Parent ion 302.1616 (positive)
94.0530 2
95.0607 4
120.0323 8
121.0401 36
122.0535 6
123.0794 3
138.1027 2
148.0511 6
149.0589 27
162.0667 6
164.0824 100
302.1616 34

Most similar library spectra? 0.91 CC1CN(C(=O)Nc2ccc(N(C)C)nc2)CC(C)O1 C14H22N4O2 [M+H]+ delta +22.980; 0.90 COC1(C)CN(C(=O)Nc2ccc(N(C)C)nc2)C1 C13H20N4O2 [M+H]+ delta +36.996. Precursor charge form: [M+H]+. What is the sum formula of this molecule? C15H19N5O2. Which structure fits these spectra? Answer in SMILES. COc1ncccc1CNC(=O)Nc1ccc(N(C)C)nc1. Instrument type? Bruker timsTOF Pro 2. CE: 20/40/60 eV combined. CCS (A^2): 178.0.
